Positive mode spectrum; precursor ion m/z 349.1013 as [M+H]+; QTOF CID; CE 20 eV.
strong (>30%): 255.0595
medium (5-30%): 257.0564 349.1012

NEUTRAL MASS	348.0932
CANDIDATE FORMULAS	C10H21ClN2O9 (+1.3 ppm), C20H16N2O2S (+2.2 ppm), C13H16F3N4O2P (-6.5 ppm), C13H23ClF2O4S (-9.6 ppm); 111 CHNOPSFCl formulas within 10 ppm
FORMULA	C20H16N2O2S
SMILES	O=c1c2ccccc2c(-c2cccs2)nn1CCOc1ccccc1
